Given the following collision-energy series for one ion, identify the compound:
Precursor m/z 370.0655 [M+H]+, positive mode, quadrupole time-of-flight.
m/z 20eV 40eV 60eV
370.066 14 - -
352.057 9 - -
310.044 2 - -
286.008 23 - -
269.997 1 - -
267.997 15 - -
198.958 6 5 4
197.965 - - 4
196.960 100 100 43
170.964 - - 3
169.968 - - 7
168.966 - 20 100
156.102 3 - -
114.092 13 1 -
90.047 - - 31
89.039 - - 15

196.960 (C8H6BrO+) rules the low-energy spectrum, and 168.966 (C7H6Br+) rules the high-energy one.
Question: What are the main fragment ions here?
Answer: 286.008 C11H13BrNO3+; 267.997 C11H11BrNO2+; 196.960 C8H6BrO+; 168.966 C7H6Br+; 114.092 C6H12NO+; 90.047 C7H6+; 89.039 C7H5+
Question: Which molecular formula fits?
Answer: C16H20BrNO4
Question: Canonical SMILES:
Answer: Cc1ccc(C(=O)N(CCC(=O)O)C2CCOCC2)cc1Br
